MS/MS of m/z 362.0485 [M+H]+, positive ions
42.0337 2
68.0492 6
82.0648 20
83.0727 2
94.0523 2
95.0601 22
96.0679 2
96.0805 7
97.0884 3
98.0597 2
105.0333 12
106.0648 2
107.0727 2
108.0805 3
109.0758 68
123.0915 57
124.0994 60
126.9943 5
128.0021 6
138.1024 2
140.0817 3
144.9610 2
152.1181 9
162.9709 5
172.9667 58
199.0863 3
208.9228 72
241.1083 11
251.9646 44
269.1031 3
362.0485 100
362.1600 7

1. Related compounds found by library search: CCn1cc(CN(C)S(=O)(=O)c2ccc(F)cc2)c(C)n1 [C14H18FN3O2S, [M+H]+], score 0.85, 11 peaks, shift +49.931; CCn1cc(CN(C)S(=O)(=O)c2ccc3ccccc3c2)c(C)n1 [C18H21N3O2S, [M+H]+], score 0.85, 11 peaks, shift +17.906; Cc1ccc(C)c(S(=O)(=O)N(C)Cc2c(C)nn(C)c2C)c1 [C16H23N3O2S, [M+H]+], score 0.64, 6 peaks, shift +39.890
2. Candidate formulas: C14H17Cl2N3O2S (-1.7 ppm), C8H17ClF4N3O2PS (+2.4 ppm), C16H10F2N3O3P (-4.3 ppm), C10H17FNO8PS (+4.4 ppm); 67 CHNOPSFCl formulas within 5 ppm
3. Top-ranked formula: C14H17Cl2N3O2S
4. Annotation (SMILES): CCn1ncc(CN(C)S(=O)(=O)c2cc(Cl)ccc2Cl)c1C
5. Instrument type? Orbitrap ID-X
6. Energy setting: NCE 20/30/45/60 merged
